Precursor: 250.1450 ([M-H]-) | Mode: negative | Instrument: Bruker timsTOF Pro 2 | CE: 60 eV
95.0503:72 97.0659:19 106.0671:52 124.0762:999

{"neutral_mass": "251.1521", "formula": "C14H21NO3", "rdbe": "5", "smiles": "C(=O)(NCC(CC1CC1)C(=O)O)C1CC2(CC2)C1"}
